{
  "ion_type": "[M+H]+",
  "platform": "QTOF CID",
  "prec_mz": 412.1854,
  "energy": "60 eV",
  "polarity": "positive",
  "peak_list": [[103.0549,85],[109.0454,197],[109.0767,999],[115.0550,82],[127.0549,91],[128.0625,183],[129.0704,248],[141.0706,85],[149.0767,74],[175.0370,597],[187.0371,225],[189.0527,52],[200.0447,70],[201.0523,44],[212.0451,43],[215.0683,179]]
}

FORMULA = C20H24F3N3O3
SMILES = N(C(=O)CCc1cn(C)nc1C)C1(c2cccc(OC(F)(F)F)c2)CCOCC1
NAME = 3-(1,3-dimethyl-1H-pyrazol-4-yl)-N-{4-[3-(trifluoromethoxy)phenyl]oxan-4-yl}propanamide
